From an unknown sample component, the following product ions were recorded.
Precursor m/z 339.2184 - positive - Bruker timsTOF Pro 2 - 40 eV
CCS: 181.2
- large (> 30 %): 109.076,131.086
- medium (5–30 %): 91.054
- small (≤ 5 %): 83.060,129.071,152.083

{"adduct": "[M+H]+", "formula": "C20H26N4O", "smiles": "CC(NC(=O)N(C1CC1)C1CCCc2ccccc21)c1cnn(C)c1"}
